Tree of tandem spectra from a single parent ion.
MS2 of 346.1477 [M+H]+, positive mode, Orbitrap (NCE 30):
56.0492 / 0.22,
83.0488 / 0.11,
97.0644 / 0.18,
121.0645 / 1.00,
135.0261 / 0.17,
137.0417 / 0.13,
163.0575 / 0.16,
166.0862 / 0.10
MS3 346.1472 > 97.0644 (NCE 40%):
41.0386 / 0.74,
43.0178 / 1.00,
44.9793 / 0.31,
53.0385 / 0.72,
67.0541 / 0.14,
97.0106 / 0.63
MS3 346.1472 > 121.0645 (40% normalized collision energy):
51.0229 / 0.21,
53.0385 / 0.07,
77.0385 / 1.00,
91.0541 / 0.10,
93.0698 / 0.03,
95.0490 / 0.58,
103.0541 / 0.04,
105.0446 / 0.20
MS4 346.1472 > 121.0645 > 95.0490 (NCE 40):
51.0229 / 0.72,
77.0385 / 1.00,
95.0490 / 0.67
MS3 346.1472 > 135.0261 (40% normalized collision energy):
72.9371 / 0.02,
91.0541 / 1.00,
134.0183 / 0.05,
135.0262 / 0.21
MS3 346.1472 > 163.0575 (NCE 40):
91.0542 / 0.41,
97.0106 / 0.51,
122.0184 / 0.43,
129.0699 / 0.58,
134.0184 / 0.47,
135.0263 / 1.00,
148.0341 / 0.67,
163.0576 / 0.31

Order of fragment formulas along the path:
C19H24NO3S+ -(C13H15NO2S)-> C6H9O+
C19H24NO3S+ -(C11H15NO2S)-> C8H9O+ -(C2H2)-> C6H7O+
C19H24NO3S+ -(C11H17NO3)-> C8H7S+
C19H24NO3S+ -(C9H13NO3)-> C10H11S+
{"formula": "C19H23NO3S", "smiles": "CC(Oc1ccccc1)C(=O)NCC1(c2cccs2)CCOCC1"}
